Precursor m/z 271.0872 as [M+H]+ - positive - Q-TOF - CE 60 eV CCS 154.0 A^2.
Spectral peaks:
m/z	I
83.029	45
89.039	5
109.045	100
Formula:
C15H11FN2O2
What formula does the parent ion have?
C15H12FN2O2+
Single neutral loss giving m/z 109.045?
C8H6N2O2
What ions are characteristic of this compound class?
109.045 = fluorobenzyl
Annotation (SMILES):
Fc1ccc(COc2ccccc2-c2nnco2)cc1
